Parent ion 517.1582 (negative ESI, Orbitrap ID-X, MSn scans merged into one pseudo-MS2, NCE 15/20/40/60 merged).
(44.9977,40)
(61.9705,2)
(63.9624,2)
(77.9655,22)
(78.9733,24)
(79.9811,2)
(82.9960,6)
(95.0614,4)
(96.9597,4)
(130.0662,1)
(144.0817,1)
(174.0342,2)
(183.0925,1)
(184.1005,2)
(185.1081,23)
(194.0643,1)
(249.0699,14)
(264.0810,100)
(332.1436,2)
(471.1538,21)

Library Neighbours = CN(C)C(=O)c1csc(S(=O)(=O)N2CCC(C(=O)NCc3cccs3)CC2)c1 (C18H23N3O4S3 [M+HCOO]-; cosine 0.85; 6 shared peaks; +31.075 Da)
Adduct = [M+HCOO]-
Neutral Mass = 472.1603
Formula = C23H28N4O3S2
Fragments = 471.1538 C23H27N4O3S2-; 264.0810 C12H14N3O2S-; 185.1081 C12H13N2-; 96.9597 HO4S-; 95.0614 C5H7N2-; 82.9960 C4H3S-; 78.9733 HNO2S-; 77.9655 NO2S-
Smiles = Cc1ccc(-n2nc(C)c(S(=O)(=O)N3CCC(C(=O)NCc4cccs4)CC3)c2C)cc1
